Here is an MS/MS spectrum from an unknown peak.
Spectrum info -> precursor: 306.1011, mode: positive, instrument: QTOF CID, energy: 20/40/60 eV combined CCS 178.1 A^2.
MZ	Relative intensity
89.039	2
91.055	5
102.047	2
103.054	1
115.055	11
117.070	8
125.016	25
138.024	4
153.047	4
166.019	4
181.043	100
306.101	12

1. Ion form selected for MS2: [M+H]+
2. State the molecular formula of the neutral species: C15H16ClN3O2
3. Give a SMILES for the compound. N(C(=O)c1ccc(C(C)C)c(Cl)c1)c1cc(C)[nH]c(=O)n1
